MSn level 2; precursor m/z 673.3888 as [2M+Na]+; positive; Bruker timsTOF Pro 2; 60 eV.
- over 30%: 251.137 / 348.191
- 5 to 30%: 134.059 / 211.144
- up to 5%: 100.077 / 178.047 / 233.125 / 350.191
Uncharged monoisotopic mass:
325.2002
Which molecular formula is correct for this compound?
C16H27N3O4
Assigned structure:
CCN(CC)C(=O)N1CCCC(C(=O)N(CC(=O)O)C2CC2)C1
